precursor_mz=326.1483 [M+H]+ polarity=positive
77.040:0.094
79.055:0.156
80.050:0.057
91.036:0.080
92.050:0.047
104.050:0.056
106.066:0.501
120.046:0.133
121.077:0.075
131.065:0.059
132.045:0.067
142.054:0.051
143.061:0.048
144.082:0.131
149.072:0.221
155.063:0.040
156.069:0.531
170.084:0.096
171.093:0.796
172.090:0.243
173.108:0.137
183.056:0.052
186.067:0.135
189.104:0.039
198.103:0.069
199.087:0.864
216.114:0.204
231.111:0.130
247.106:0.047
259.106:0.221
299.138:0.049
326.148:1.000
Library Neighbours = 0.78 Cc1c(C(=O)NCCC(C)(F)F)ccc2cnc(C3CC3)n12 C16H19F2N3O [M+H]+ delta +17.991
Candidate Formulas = C8H20ClF4N7 (+1.7 ppm), C16H18F3N3O (+2.5 ppm), C10H20FN5O6 (+3.9 ppm), C13H25ClFN3OS (+5.9 ppm), C12H25FN3O2PS (+6.5 ppm); 37 CHNOPSFCl formulas within 10 ppm
Formula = C16H18F3N3O
Fragments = 216.114 C12H14N3O+, 199.087 C12H11N2O+, 186.067 C10H8N3O+, 173.108 C11H13N2+, 91.036 C4H5F2+
Groups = amide; pyridine; imidazole; trifluoromethyl
Smiles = Cc1c(C(=O)NC(C)(C)C(F)(F)F)ccc2cnc(C3CC3)n12
Name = 3-cyclopropyl-5-methyl-N-(1,1,1-trifluoro-2-methylpropan-2-yl)imidazo[1,5-a]pyridine-6-carboxamide
Instrument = Bruker timsTOF Pro 2
Collision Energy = 40 eV
Ccs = 175.4
